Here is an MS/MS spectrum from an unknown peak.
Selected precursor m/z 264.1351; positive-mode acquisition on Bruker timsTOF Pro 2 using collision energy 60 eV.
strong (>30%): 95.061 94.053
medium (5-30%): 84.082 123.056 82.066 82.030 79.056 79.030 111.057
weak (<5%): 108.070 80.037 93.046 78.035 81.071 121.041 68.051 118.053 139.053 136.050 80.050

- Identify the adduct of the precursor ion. [M+H]+
- Composition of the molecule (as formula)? C13H17N3O3
- Inferred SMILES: Cc1cc(C(=O)N2CCCCC2CC(=O)O)cnn1
